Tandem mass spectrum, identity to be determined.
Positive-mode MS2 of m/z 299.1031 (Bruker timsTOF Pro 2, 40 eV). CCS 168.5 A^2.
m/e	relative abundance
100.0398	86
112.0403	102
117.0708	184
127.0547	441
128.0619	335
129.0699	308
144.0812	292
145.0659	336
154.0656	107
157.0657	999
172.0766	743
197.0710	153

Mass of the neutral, [M+H]+ basis: 299.1031 - 1.0073 = 298.0958 Da
Filtering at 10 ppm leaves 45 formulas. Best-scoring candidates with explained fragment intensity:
C16H14N2O4 +1.6 ppm, 100%
C10H15N6O3P +5.0 ppm, 100%
C9H11FN8O3 +6.7 ppm, 100%
Result: C16H14N2O4 (+1.6 ppm, RDBE 11). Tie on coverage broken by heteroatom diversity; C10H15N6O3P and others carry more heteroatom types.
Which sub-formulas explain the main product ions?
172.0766 C11H10NO+, loss of C5H5NO3
145.0659 C10H9O+, loss of C6H6N2O3
129.0699 C10H9+, loss of C6H6N2O4
128.0619 C10H8+, loss of C6H7N2O4
127.0547 C10H7+, loss of C6H8N2O4
Fragment-to-structure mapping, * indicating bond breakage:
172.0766 *C(=O)Nc1ccc(*)c2ccccc12
145.0659 *c1ccc(O)c2ccccc12
129.0699 *c1ccc(*)c2ccccc12
128.0619 *c1ccc(*)c2ccccc12
Our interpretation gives N-(4-hydroxynaphthalen-1-yl)-2-[(5-methyl-1,2-oxazol-3-yl)oxy]acetamide (C16H14N2O4): O=C(COc1cc(C)on1)Nc1ccc(O)c2ccccc12
